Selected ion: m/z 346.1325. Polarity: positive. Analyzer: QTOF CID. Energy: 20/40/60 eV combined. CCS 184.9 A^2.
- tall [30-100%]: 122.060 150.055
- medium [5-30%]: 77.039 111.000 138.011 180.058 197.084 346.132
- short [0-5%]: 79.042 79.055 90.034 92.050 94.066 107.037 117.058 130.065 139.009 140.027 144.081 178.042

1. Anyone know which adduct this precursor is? [M+H]+
2. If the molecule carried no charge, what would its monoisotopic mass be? 345.1244
3. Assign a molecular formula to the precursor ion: C18H21ClN3O2+
4. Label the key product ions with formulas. 197.084 C10H14ClN2+; 180.058 C10H11ClN+; 150.055 C8H8NO2+; 140.027 C7H7ClN+; 138.011 C7H5ClN+; 122.060 C7H8NO+; 111.000 C6H4Cl+; 77.039 C6H5+
5. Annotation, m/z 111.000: C6H4Cl+
6. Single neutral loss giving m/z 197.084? C8H7NO2
7. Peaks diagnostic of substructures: 77.039 = phenyl
8. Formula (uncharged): C18H20ClN3O2
9. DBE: 10
10. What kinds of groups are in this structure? amide, methoxy, aniline nitrogen, benzene ring, pyridine, pyrrolidine, aryl chloride
11. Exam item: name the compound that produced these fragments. N-[1-(4-chlorophenyl)pyrrolidin-3-yl]-2-(6-methoxypyridin-2-yl)acetamide
12. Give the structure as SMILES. COc1cccc(CC(=O)NC2CCN(c3ccc(Cl)cc3)C2)n1
